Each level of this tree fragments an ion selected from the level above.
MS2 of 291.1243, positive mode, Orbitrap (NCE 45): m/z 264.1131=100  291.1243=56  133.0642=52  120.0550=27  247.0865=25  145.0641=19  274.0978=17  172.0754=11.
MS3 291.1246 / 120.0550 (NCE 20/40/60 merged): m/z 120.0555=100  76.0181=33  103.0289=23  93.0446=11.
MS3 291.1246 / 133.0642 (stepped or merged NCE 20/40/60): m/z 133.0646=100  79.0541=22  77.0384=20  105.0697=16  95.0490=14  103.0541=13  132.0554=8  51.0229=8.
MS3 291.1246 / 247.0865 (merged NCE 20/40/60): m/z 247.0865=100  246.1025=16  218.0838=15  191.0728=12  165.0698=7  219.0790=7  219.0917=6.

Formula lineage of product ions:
C17H15N4O+, minus C8H6N4 gives C9H9O+
C17H15N4O+, minus CH4N2 gives C16H11N2O+
1. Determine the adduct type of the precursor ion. [M+H-H2O]+
2. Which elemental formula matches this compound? C17H16N4O2
3. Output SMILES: OC(CNc1ncnc2ncccc12)c1ccc2c(c1)CCO2
